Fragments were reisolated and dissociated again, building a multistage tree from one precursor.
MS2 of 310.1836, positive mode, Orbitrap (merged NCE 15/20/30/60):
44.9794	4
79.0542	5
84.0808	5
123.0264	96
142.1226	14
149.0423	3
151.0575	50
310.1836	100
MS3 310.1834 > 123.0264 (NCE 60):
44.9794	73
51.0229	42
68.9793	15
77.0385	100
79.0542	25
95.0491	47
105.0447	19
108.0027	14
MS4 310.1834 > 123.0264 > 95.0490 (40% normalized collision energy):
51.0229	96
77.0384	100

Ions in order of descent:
C17H28NO2S+ -(C10H21NO2)-> C7H7S+
Fragmented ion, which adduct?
[M+H]+
Elemental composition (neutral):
C17H27NO2S
Putative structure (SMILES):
Cc1ccc(SCCOCCN2CC(C)OC(C)C2)cc1
